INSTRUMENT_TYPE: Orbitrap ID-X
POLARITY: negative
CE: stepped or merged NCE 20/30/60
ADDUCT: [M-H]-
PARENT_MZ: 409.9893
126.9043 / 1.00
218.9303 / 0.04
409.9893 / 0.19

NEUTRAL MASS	410.9968
FORMULA	C16H14INO4
NAME	4-({[(4-iodophenoxy)acetyl]amino}methyl)benzoic acid
SMILES	O=C(COc1ccc(I)cc1)NCc1ccc(C(=O)O)cc1
